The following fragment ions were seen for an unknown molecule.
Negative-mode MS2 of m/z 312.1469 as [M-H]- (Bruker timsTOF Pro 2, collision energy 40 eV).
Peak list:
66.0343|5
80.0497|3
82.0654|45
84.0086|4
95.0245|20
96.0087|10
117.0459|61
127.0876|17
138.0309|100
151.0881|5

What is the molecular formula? C16H19N5O2. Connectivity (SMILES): CC(C)CC(C(N)=O)c1nc(Cn2cnc3ccccc32)no1.
